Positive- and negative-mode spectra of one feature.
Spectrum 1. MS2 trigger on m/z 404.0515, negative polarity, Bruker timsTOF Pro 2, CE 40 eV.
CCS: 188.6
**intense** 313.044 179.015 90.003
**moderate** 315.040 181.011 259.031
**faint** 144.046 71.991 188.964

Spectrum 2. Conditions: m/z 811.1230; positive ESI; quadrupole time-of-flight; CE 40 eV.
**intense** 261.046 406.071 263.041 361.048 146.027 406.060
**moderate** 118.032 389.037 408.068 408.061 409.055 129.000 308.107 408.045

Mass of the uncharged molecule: 405.0588 from 404.0515 as [M-H]-; 405.0579 from 811.1230 as [2M+H]+.
Q: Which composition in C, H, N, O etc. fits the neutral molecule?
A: C15H20ClN3O4S2
Q: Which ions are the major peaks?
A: from the [2M+H]+ precursor, 261.046 C10H14ClN2O2S+, 146.027 C5H8NO2S+, 118.032 C4H8NOS+
Q: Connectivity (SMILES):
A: NC(=O)CSCCC(=O)Nc1ccc(Cl)c(S(=O)(=O)N2CCCC2)c1
